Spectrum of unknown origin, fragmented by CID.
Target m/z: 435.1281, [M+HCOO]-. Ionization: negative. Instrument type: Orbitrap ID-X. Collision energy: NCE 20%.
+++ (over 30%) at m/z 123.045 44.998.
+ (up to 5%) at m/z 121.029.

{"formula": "C20H22O8", "class": "Organic oxygen compounds > Organooxygen compounds > Carbohydrates and carbohydrate conjugates", "name": "Populin", "smiles": "O=C(OCC1OC(Oc2ccccc2CO)C(O)C(O)C1O)c1ccccc1", "main_genus": "Populus"}
